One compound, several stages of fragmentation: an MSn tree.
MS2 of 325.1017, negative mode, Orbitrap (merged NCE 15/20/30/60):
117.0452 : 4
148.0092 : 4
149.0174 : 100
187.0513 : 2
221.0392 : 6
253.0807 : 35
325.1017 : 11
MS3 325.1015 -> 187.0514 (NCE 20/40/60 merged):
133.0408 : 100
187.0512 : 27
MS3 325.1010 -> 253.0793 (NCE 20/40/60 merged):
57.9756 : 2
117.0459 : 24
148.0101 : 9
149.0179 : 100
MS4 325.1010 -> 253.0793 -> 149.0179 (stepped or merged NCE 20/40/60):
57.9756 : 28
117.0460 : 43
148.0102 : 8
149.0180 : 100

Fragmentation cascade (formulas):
C18H17N2O2S- -(C8H10S)-> C10H7N2O2-
C18H17N2O2S- -(C3H4O2)-> C15H13N2S- -(C8H8)-> C7H5N2S-
Adduct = [M-H]-
Formula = C18H18N2O2S
Smiles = O=C(O)CCn1c(SCCc2ccccc2)nc2ccccc21
